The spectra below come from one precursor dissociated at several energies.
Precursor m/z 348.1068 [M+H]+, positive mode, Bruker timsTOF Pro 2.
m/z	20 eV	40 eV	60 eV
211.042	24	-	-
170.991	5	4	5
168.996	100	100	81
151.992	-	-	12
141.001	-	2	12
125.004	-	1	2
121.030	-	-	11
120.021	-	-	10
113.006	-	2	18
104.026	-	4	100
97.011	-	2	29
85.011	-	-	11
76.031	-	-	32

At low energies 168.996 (C7H5O3S+) dominates the spectrum; 104.026 (C7H4O+) does so at high energies.
FRAGMENTS	211.042 C10H11O3S+, 168.996 C7H5O3S+, 151.992 C7H4O2S+, 141.001 C6H5O2S+, 104.026 C7H4O+, 97.011 C5H5S+, 76.031 C6H4+
FORMULA	C18H18FNO3S
SMILES	CC(C)S(=O)(=O)c1ccccc1C(=O)N1CCc2ccc(F)cc21
